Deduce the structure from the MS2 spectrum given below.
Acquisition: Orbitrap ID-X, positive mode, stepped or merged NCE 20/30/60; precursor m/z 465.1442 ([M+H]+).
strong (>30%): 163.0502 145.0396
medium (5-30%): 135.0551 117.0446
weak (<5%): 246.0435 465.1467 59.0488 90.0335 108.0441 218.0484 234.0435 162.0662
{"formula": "C23H21ClN6O3", "name": "THPP-1", "smiles": "COCCOc1nc(-c2ccc(Cl)nc2)nc2c1CN(C(=O)c1ncn3ccccc13)CC2"}
